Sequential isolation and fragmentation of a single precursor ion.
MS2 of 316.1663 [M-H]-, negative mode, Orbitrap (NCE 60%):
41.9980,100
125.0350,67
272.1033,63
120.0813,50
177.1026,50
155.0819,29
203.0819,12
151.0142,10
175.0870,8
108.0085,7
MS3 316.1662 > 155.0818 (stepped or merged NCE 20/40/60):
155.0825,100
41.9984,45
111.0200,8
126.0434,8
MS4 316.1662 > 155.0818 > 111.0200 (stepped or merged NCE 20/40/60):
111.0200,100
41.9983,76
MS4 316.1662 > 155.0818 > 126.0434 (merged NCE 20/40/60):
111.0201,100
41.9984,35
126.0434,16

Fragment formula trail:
C17H22N3O3- -(C10H11NO)-> C7H11N2O2- -(C3H8)-> C4H3N2O2-
C17H22N3O3- -(C10H11NO)-> C7H11N2O2- -(C2H5)-> C5H6N2O2-
{"formula": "C17H23N3O3", "smiles": "CCC1(CC)NC(=O)N(CC(=O)Nc2cc(C)cc(C)c2)C1=O"}
